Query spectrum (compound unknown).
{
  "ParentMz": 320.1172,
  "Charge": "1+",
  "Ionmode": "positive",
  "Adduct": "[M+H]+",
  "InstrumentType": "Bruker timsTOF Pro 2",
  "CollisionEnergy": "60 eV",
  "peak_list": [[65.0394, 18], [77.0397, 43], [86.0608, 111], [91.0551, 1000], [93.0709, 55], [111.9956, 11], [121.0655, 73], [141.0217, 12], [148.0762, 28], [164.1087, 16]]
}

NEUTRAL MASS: 319.1088
FORMULA: C16H18ClN3O2
RDBE: 9
SMILES: CN(C)C(=O)COc1ccccc1CNc1cc(Cl)ccn1
